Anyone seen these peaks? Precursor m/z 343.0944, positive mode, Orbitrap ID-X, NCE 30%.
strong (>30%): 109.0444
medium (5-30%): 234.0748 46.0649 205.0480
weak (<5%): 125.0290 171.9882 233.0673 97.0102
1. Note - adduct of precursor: [M+H]+
2. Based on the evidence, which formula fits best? C15H19FN2O2S2
3. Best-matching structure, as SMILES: CN(C)C(CNS(=O)(=O)Cc1ccc(F)cc1)c1ccsc1
